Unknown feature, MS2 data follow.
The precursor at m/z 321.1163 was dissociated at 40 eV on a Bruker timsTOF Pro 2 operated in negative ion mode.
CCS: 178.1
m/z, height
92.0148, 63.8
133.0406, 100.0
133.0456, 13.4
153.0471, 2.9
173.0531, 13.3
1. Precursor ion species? [M-H]-
2. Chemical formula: C15H16F2N4O2
3. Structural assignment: CC(NC(=O)Nc1cccc(OCC(F)F)n1)c1ccncc1
